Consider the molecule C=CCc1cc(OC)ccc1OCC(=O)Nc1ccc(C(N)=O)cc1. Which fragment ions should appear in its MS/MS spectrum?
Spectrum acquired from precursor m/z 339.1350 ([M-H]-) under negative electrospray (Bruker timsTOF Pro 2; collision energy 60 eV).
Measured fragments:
(92.051 161);(117.046 70);(132.045 109);(133.029 92);(135.056 84);(148.053 1000);(157.040 37);(175.051 113)
CCS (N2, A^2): 191.8
